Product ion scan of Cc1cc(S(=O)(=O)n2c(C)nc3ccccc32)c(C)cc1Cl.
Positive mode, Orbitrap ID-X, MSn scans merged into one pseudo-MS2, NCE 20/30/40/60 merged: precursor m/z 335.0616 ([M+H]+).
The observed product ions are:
MEDIUM | 95.0490 / 51.0229 / 78.0463 / 107.0490 / 104.0619 [C8H8+] / 132.0680 [C8H8N2+] / 122.0725 / 121.0647 / 131.0602 [C8H7N2+]
STRONG | 167.0369 / 335.0611 [C16H16ClN2O2S+] / 139.0307 [C8H8Cl+] / 103.0540 [C8H7+] / 202.9927 [C8H8ClO2S+] / 77.0384 [C6H5+] / 157.0413
